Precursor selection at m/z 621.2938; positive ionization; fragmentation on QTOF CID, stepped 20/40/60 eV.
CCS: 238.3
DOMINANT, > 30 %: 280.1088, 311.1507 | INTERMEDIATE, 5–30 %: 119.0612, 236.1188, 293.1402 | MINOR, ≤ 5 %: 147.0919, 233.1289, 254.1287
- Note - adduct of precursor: [2M+H]+
- Which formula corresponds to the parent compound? C17H18N4O2
- Label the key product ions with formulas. 311.1507 C17H19N4O2+; 293.1402 C17H17N4O+; 280.1088 C16H14N3O2+; 236.1188 C15H14N3+; 119.0612 C7H7N2+
- Degrees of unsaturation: 11
- Resolved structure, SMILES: CNC(=O)c1ccc(C)c(NC(=O)c2ccnc(C3CC3)n2)c1
